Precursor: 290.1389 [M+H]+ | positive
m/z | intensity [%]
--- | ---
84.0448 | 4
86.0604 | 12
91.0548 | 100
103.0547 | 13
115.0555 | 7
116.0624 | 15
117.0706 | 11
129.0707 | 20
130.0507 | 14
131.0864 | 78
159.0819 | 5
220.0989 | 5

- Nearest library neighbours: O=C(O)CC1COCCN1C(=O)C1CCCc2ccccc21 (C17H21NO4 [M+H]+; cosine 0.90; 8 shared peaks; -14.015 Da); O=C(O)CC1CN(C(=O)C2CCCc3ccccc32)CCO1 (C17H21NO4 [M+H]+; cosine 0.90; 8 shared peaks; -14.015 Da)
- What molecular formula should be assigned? C16H19NO4
- Structure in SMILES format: O=C(O)C1CN(C(=O)C2(Cc3ccccc3)CC2)CCO1
- Instrument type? Bruker timsTOF Pro 2
- Collision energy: 40 eV
- CCS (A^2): 160.4
